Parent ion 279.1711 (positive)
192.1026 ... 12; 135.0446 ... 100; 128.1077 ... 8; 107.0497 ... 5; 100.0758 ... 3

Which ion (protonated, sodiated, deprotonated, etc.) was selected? [M+H]+. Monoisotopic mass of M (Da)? 278.1630. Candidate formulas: C15H22N2O3 (+2.8 ppm), C13H27O4P (-3.1 ppm), C13H24F2N2S (+3.6 ppm), C15H22F4 (-7.0 ppm), C8H19FN8O2 (+8.4 ppm); 13 CHNOPSFCl formulas within 10 ppm. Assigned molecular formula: C15H22N2O3. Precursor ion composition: C15H23N2O3+. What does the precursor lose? C4H9NO (morpholine) to 192.1026. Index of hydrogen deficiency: 6. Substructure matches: amide; phenol; tertiary amine; benzene ring; morpholine. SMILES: C1CN(CCCNC(=O)c2cc(C)ccc2O)CCO1. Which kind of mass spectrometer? Bruker timsTOF Pro 2. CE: 40 eV. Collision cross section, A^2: 165.0.
